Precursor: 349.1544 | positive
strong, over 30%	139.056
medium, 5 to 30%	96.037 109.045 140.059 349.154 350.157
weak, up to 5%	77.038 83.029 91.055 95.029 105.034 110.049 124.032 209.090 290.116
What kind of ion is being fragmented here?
[M+H]+
Formulas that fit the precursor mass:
C8H23Cl2FN10 (+0.9 ppm), C16H20F4N2O2 (+3.0 ppm), C11H21ClF4N6 (+5.4 ppm), C18H30Cl2S (+7.5 ppm); 68 CHNOPSFCl formulas within 10 ppm
What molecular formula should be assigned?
C16H20F4N2O2
Which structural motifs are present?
amide, methoxy, tertiary amine, benzene ring, piperidine, trifluoromethyl, aryl fluoride
Can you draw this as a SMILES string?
C1(NC(C)=O)CCC(C(F)(F)F)N(Cc2cccc(OC)c2F)C1
Instrument:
Bruker timsTOF Pro 2
CE:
20/40/60 eV combined
Collision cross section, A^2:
169.3
